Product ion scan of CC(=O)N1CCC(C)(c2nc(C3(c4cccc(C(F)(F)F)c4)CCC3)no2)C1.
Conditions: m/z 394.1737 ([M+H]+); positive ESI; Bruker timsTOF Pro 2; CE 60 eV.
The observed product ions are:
84.082:54[C5H10N+] 128.063:29 130.078:22 151.036:33 159.048:100 164.044:61 171.042:33[C9H6F3+] 179.067:48[C11H9F2+]
CCS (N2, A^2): 182.7
